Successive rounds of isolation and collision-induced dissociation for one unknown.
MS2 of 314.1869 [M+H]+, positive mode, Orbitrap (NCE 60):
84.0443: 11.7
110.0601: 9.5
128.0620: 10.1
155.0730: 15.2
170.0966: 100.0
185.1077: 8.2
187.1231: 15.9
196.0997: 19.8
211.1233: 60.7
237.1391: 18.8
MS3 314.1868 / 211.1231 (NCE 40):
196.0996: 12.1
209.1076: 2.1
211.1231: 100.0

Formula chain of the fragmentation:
C18H24N3O2+, minus C4H9NO2 gives C14H15N2+
Q: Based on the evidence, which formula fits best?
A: C18H23N3O2
Q: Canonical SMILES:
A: Cc1cc(C)c2ccnc(N3CC(O)C(CC(N)=O)C3)c2c1C
Q: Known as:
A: rac-2-[(3R,4S)-4-hydroxy-1-(5,7,8-trimethylisoquinolin-1-yl)pyrrolidin-3-yl]acetamide
